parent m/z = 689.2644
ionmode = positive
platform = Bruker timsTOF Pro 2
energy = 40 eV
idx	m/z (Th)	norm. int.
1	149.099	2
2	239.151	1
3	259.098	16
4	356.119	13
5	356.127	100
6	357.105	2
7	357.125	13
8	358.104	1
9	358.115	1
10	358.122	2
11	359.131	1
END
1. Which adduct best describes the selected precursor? [2M+Na]+
2. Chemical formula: C14H19N7OS
3. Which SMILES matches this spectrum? C(C)CCc1c(C)nc2nc(SCc3nc(=O)[nH][nH]3)nn2c1C
